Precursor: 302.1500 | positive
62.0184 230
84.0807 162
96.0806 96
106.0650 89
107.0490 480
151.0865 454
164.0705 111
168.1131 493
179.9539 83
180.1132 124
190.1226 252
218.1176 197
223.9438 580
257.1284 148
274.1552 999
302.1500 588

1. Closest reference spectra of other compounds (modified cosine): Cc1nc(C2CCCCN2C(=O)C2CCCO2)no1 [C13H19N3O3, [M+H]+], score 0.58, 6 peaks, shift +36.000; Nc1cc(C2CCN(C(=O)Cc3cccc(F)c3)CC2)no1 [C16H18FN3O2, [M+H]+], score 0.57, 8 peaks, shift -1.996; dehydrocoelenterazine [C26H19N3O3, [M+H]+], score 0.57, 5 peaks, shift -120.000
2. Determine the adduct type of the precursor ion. [M+H]+
3. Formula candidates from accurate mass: C16H19N3O3 (+0.3 ppm), C11H22F3N3OS (-2.8 ppm), C10H20N7O2P (+3.7 ppm); 14 CHNOPSFCl formulas within 5 ppm
4. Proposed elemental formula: C16H19N3O3
5. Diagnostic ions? 84.0807 = tetrahydropyridinium (piperidine type)
6. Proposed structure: c1c(C2CCN(C(=O)COc3ccccc3)CC2)noc1N
7. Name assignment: 1-[4-(5-AMINO-1,2-OXAZOL-3-YL)PIPERIDIN-1-YL]-2-PHENOXYETHAN-1-ONE
8. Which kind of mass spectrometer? Orbitrap ID-X
9. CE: NCE 20%
